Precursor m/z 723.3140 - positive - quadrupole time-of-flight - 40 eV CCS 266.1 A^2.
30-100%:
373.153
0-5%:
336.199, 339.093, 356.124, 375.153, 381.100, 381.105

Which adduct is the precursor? [2M+Na]+. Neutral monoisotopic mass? 350.1630. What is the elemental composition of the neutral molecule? C21H22N2O3. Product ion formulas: 373.153 C21H22N2NaO3+.
